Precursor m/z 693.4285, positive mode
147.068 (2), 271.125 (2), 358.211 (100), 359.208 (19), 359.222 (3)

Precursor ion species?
[2M+Na]+
Molecular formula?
C18H29N3O3
Give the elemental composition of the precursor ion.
C36H58N6NaO6+
Instrument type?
Bruker timsTOF Pro 2
Energy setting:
40 eV
CCS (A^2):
246.9
